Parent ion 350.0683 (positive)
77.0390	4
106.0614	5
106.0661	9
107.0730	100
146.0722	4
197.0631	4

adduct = [M+H]+
candidate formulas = C16H15NO6S (-2.8 ppm), C19H11NO6 (+6.8 ppm), C11H16ClF4N3OS (-8.2 ppm); 100 CHNOPSFCl formulas within 10 ppm
formula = C16H15NO6S
diagnostic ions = 77.0390 = phenyl
smiles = Cc1ccc(NS(=O)(=O)c2cc3c(c(C(=O)O)c2)OCCO3)cc1
instrument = Bruker timsTOF Pro 2
collision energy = 40 eV
ccs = 174.4
